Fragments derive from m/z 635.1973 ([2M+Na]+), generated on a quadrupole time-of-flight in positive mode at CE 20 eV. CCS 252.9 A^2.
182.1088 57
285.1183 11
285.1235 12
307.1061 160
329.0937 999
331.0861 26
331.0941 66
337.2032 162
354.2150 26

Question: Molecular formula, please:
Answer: C15H18N2O3S
Question: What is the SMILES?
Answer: C#CCCCC(=O)Nc1ccc(C(=O)N=S(C)(C)=O)cc1
Question: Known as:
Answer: N-[dimethyl(oxo)-lambda6-sulfanylidene]-4-(hex-5-ynamido)benzamide
